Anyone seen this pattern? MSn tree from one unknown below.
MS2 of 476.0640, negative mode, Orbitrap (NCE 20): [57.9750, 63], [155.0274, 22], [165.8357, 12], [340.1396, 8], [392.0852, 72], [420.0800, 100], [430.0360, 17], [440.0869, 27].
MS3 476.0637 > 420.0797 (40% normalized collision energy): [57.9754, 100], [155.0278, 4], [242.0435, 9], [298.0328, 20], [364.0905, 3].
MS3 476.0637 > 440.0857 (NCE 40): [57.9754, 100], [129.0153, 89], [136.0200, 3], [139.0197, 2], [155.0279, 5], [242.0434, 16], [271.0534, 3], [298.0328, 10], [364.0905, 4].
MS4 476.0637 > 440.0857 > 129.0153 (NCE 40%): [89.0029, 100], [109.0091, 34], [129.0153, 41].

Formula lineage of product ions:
C22H17ClF2N3O3S- -(ClFH2)-> C22H15FN3O3S-
C22H17ClF2N3O3S- -(ClH)-> C22H16F2N3O3S- -(C16H13N3O2S)-> C6H3F2O-
ADDUCT: [M+Cl]-
FORMULA: C22H17F2N3O3S
SMILES: Cc1nc2scc(-c3cccc(NC(=O)COc4ccc(F)cc4F)c3)n2c(=O)c1C
